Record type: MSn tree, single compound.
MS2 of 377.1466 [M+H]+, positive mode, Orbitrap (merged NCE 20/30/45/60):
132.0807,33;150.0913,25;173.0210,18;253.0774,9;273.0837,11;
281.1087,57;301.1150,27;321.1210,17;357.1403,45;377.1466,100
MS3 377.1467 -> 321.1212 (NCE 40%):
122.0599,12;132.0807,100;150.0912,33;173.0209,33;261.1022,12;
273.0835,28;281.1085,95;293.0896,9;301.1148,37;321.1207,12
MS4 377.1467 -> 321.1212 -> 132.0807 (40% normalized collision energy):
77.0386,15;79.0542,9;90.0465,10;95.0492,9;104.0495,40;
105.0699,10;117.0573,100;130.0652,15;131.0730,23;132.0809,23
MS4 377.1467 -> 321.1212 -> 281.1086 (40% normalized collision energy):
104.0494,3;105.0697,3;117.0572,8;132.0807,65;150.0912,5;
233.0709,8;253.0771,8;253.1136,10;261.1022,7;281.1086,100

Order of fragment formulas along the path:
C20H20F3N2O2+ -(C3H4O)-> C17H16F3N2O+ -(C8H6F3NO)-> C9H10N+
C20H20F3N2O2+ -(C3H4O)-> C17H16F3N2O+ -(F2H2)-> C17H14FN2O+
1. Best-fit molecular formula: C20H19F3N2O2
2. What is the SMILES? CCC(=O)N1CCCc2ccc(NC(=O)c3ccccc3C(F)(F)F)cc21
